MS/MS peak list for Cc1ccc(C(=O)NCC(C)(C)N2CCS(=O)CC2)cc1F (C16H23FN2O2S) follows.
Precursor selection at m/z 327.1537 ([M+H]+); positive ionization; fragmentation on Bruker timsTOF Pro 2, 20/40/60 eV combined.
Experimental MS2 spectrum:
- big peaks (> 30 %): 137.0407,208.1135,109.0455
- mid-size peaks (5–30 %): 327.1544,120.0484
- small peaks (≤ 5 %): 83.0299
CCS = 179.8
